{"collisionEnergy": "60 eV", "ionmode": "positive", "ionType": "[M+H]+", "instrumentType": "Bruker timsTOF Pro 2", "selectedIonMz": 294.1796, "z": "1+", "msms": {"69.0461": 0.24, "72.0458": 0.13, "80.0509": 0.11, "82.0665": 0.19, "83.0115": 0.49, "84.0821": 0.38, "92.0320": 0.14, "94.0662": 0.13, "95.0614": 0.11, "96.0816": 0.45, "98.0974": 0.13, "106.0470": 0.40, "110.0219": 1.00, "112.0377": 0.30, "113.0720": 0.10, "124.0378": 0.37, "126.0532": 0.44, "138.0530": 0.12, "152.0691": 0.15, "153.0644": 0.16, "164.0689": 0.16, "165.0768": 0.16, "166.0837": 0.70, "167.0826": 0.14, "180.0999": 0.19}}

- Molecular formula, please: C13H22F3N3O
- Functional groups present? amide; tertiary amine; piperazine; trifluoromethyl
- Proposed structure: C(N1CCN(CC(=O)NC2CC2)C(C)(C)C1)C(F)(F)F
